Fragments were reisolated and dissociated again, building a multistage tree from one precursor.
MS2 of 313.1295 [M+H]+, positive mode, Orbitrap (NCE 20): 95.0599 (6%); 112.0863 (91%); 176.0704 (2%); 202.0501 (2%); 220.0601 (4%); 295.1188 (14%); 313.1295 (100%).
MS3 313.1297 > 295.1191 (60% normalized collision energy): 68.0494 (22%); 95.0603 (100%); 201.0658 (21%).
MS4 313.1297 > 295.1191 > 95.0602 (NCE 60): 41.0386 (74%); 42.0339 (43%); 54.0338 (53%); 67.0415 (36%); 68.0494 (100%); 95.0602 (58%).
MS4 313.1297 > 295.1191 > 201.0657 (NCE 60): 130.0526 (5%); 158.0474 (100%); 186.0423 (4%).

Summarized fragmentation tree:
C16H17N4O3+ -(H2O)-> C16H15N4O2+ -(C11H8N2O2)-> C5H7N2+
C16H17N4O3+ -(H2O)-> C16H15N4O2+ -(C5H6N2)-> C11H9N2O2+
What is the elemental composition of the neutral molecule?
C16H16N4O3
Compound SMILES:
c12ccc(OC)cc1[nH]cc(C(=O)NCCc1cnc[nH]1)c2=O
